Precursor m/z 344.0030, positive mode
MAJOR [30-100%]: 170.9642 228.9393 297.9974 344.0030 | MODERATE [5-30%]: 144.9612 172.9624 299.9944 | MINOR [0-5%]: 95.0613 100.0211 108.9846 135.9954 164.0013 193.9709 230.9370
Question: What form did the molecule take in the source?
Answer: [M+H]+
Question: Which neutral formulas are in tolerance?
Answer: C13H11Cl2N3O2S (+2.4 ppm), C11H7ClF5N3S (-3.5 ppm), C7H13Cl2F2N3O4S (-4.3 ppm), C8H2F5N5O5 (-5.5 ppm), C14H5F4NO3S (+9.0 ppm); 107 CHNOPSFCl formulas within 10 ppm
Question: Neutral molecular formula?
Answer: C13H11Cl2N3O2S
Question: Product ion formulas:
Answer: 297.9974 C12H10Cl2N3S+, 228.9393 C8H3Cl2N2S+, 144.9612 C6H3Cl2+
Question: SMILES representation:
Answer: O=C(O)C1CCCN1c1nnc(-c2cc(Cl)cc(Cl)c2)s1
Question: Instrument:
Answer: Bruker timsTOF Pro 2
Question: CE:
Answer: 20/40/60 eV combined
Question: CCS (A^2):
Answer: 177.8
